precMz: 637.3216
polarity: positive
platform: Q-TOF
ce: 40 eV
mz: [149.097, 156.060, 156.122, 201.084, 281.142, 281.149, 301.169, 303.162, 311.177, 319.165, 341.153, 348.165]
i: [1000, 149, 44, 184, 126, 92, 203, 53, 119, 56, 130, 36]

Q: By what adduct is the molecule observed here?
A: [2M+H]+
Q: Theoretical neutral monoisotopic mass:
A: 318.1580
Q: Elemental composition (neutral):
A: C17H22N2O4
Q: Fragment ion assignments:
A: 319.165 C17H23N2O4+, 149.097 C10H13O+
Q: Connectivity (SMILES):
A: CCCOc1ccc(CNC(=O)CCN2C(=O)CCC2=O)cc1
